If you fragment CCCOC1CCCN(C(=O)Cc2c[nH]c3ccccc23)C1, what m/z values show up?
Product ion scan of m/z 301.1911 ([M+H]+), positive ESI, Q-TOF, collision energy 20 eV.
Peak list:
ABUNDANT [above 30% of base peak] | 84.081 / 144.139 / 241.134 / 301.192
LESS ABUNDANT [5-30%] | 130.066
